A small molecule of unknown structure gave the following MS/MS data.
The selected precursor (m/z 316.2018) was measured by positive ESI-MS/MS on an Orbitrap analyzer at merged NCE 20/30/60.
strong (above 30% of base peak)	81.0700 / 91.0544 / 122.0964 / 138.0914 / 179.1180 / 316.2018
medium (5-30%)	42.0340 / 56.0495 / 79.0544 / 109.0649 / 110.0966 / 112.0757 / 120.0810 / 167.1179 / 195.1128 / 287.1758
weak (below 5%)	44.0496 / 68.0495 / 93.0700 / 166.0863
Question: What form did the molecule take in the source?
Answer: [M+H]+
Question: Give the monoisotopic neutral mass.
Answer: 315.1947
Question: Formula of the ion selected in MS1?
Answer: C18H26N3O2+
Question: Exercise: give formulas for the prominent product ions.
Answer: 179.1180 C10H15N2O+, 122.0964 C8H12N+, 91.0544 C7H7+
Question: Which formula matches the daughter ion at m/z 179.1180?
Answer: C10H15N2O+
Question: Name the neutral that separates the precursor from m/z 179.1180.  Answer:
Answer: C8H11NO
Question: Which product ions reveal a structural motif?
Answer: 91.0544 = benzyl/tropylium
Question: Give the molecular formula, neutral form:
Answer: C18H25N3O2
Question: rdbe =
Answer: 8
Question: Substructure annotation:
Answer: amide; secondary amine; benzene ring; piperidine
Question: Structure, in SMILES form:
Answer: CN(Cc1ccccc1)C(=O)CNC(=O)C1CC12CCNCC2
